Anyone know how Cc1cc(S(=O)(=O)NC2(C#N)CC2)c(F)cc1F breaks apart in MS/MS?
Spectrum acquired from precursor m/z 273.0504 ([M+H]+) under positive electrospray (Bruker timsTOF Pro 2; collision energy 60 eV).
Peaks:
strong (>30%): 95.029 101.020 107.029 127.036
medium (5-30%): 75.005 75.023 77.020 77.039 81.014 83.030 115.036
weak (<5%): 114.028
